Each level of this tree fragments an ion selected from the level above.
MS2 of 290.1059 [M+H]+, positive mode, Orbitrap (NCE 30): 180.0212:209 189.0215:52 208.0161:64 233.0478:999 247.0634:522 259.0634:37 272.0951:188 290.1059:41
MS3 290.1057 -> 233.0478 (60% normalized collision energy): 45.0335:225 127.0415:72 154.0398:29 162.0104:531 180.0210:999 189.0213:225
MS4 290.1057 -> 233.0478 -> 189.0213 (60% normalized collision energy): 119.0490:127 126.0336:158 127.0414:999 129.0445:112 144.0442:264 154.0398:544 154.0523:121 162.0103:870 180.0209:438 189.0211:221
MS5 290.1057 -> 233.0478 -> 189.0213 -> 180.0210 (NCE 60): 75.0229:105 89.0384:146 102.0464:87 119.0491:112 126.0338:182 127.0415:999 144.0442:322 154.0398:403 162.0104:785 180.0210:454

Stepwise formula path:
C15H17ClN3O+ -(C3H7N)-> C12H10ClN2O+ -(C2H4O)-> C10H6ClN2+
- Provide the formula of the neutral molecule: C15H16ClN3O
- Predicted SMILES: CN1CCN(C(=O)c2cc(Cl)c3ccccc3n2)CC1
